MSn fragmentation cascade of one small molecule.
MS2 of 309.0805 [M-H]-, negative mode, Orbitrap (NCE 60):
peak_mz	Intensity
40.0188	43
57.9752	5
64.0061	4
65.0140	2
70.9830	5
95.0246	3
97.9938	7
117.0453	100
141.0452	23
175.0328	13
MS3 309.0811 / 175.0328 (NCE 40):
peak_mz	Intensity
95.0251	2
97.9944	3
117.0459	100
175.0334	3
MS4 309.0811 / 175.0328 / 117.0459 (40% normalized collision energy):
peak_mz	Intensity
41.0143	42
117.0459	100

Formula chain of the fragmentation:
C16H13N4OS-, minus C7H6N2O gives C9H7N2S-, minus C2H2S gives C7H5N2-
Formula: C16H14N4OS
Smiles: O=C(NCc1ccncc1)c1csc(Nc2ccccc2)n1
